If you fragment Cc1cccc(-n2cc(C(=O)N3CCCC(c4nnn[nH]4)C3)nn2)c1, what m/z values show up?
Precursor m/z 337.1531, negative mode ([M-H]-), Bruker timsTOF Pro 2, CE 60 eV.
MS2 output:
80.038 8
106.065 16
107.061 93
124.087 51 C6H10N3-
130.066 9
150.078 8 C6H8N5-
152.094 100 C6H10N5-
183.057 9
CCS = 179.5
